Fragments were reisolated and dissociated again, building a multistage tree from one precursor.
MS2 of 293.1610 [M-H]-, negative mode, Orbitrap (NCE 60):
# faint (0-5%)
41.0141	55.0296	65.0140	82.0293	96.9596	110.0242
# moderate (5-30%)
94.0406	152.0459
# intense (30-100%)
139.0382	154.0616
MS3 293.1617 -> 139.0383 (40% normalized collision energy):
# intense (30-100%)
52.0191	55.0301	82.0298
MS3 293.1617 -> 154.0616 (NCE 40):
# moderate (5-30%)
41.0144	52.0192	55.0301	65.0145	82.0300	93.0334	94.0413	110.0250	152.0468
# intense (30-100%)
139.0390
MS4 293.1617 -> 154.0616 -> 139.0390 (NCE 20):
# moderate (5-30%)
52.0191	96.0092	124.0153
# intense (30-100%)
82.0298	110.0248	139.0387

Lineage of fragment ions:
C14H21N4O3- -(C9H16NO)-> C5H5N3O2-
C14H21N4O3- -(C8H13NO)-> C6H8N3O2- -(CH3)-> C5H5N3O2-
FORMULA: C14H22N4O3
SMILES: COC(=O)c1cc(NC(=O)NCC2(C(C)C)CC2)n(C)n1
